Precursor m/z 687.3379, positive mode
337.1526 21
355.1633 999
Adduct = [2M+Na]+
Formula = C18H24N2O4
Precursor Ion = C36H48N4NaO8+
Fragments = 355.1633 C18H24N2NaO4+
Instrument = Bruker timsTOF Pro 2
Collision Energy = stepped 20/40/60 eV
Ccs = 270.3
